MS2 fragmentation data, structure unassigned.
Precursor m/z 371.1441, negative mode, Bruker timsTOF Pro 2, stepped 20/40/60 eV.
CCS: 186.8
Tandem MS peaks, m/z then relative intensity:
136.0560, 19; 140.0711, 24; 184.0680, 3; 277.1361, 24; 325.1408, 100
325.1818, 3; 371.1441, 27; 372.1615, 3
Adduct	[M+HCOO]-
Formula	C16H23FN2O2S
Smiles	CSCc1cc(F)ccc1CNC(=O)NCC1CCC(O)C1
Name	1-({4-fluoro-2-[(methylsulfanyl)methyl]phenyl}methyl)-3-[(3-hydroxycyclopentyl)methyl]urea
